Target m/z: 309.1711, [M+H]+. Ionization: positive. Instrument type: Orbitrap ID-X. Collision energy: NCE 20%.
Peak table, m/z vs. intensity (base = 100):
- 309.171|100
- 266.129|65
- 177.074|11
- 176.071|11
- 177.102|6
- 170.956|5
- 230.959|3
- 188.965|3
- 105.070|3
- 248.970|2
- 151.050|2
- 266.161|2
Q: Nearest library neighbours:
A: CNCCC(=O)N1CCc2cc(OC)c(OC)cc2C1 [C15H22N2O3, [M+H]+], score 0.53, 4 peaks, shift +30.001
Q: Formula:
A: C18H20N4O
Q: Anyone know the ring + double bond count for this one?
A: 11
Q: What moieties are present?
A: tertiary amine; nitrile; benzene ring; pyridine
Q: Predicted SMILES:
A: N1(C)CCc2nc(N)c(C#N)c(-c3ccccc3OCC)c2C1
